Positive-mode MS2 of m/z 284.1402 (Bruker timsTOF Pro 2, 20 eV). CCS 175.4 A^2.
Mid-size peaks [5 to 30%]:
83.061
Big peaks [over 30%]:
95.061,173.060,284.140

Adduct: [M+H]+
Formula: C16H17N3O2
Precursor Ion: C16H18N3O2+
Rdbe: 10
Smiles: CCc1ccc2occ(C(=O)NCc3ccnn3C)c2c1
